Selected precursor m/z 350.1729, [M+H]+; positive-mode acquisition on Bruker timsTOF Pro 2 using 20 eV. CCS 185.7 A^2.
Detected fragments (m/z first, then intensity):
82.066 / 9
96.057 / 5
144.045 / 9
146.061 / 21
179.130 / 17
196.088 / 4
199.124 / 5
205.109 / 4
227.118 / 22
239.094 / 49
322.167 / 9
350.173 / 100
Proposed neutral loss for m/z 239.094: C5H9N3
Assigned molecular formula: C18H19N7O
Unsaturation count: 13
What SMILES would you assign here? N(c1cccnn1)C1CCN(C(=O)c2cn(-c3ccccc3)nn2)CC1
